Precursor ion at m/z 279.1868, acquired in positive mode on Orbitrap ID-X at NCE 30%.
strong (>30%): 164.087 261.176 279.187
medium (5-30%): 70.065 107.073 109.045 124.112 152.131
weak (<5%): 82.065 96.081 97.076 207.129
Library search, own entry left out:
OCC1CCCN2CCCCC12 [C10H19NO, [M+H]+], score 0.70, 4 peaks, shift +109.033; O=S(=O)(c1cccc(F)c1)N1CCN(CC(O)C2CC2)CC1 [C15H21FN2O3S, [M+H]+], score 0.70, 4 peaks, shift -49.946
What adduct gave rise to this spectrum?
[M+H]+
Molecular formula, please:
C16H23FN2O
Determine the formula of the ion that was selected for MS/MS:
C16H24FN2O+
Major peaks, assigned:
261.176 C16H22FN2+; 164.087 C10H11FN+; 124.112 C8H14N+
Determine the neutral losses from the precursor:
H2O (water) to 261.176
Identify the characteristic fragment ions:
109.045 = fluorobenzyl
Which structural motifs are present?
alcohol, tertiary amine, benzene ring, piperazine, aryl fluoride
Candidate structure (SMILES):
OC(CN1CCN(Cc2ccccc2F)CC1)C1CC1
